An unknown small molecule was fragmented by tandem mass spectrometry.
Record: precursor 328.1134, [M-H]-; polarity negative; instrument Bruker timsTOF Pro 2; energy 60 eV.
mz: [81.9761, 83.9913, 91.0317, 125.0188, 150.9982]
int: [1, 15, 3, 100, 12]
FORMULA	C17H19N3O2S
GROUPS	urea; benzene ring; thiazole
SMILES	O=C(Nc1nc2c(s1)COCC2)NC(c1ccccc1)C1CC1
NAME	1-[cyclopropyl(phenyl)methyl]-3-{4H,6H,7H-pyrano[4,3-d][1,3]thiazol-2-yl}urea
